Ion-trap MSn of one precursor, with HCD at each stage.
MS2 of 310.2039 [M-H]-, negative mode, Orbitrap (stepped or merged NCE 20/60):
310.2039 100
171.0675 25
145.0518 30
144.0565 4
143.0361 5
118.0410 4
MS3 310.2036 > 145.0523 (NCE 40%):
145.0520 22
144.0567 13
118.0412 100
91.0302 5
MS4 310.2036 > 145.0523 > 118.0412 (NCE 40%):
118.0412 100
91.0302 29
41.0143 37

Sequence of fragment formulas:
C18H24N5- -(C11H19N)-> C7H5N4- -(CHN)-> C6H4N3-
FORMULA: C18H25N5
SMILES: c1cc2c(NC3CCN(CC4CCCC4)CC3)ncnc2cn1
